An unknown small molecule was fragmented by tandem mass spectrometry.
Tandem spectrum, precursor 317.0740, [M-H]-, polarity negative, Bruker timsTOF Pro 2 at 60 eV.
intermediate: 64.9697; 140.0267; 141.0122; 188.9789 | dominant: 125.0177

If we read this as [M-H]-, the neutral should be 317.0740 + 1.0073 = 318.0813 Da.
Taking C13H19ClN2O3S from the 75 candidates at 10 ppm (+2.5 ppm error, RDBE 5).
Working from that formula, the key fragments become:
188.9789 C7H6ClO2S-, loss of C6H12N2O
141.0122 C5H5N2OS-, loss of C8H13ClO2
125.0177 C5H5N2S-, loss of C8H13ClO3
64.9697 HO2S-, loss of C13H17ClN2O
Product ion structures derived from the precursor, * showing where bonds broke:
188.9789 *S(=O)(=O)c1ccc(Cl)c(C)c1
Identification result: 4-chloro-3-methyl-N-[2-(morpholin-4-yl)ethyl]benzene-1-sulfonamide (C13H19ClN2O3S) with SMILES Cc1cc(S(=O)(=O)NCCN2CCOCC2)ccc1Cl.
